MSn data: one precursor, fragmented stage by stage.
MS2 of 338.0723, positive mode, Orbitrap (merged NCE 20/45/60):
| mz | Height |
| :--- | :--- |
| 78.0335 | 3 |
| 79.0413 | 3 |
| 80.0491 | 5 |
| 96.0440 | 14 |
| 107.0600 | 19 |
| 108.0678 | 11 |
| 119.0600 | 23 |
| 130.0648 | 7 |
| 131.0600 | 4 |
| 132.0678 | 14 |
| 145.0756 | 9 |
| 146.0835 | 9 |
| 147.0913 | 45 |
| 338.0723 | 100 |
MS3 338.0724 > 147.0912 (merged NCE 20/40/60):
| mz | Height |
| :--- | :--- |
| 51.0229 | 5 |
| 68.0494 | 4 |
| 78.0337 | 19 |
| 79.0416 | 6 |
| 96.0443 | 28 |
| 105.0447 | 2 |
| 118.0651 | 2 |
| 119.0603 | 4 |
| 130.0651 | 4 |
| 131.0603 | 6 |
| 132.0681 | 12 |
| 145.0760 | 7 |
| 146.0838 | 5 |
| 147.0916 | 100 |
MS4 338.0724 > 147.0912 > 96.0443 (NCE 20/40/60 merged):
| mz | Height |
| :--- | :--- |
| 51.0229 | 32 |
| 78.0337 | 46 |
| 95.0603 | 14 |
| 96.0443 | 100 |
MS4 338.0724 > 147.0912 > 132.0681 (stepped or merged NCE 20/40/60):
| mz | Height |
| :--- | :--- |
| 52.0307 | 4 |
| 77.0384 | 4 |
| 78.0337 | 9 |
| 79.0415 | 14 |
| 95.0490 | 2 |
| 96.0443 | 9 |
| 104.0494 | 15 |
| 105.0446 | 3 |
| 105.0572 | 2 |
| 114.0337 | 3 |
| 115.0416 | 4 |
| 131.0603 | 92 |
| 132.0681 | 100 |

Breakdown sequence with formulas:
C15H17ClN3O2S+ -(C6H6ClNO2S)-> C9H11N2+ -(CH3)-> C8H8N2+
Precursor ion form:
[M+H]+
Neutral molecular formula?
C15H16ClN3O2S
What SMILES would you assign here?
O=S(=O)(NC1CCN(c2ccccn2)C1)c1cccc(Cl)c1
